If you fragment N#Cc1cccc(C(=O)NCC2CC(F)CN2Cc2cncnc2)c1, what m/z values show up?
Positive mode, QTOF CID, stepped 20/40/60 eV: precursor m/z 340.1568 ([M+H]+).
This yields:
strong (>30%): 95.061 340.157 246.104 130.031 80.050
medium (5-30%): 93.045 194.109 102.034 68.050 174.103
weak (<5%): 226.098 120.056
Collision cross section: 184.4
